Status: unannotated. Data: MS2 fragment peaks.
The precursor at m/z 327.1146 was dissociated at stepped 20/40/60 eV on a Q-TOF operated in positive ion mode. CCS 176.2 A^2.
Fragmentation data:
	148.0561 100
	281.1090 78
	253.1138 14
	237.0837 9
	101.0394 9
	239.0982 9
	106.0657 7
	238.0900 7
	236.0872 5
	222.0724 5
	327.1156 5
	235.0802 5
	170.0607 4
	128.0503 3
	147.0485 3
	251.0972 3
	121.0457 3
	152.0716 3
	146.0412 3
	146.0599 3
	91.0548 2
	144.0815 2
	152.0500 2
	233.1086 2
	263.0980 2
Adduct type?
[M+H]+
Best-fit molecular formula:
C18H15FN2O3
Substance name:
2-{3-[2-(5-fluoro-1H-indol-3-yl)acetamido]phenyl}acetic acid
Structure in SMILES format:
O=C(O)Cc1cccc(NC(=O)Cc2c[nH]c3ccc(F)cc23)c1
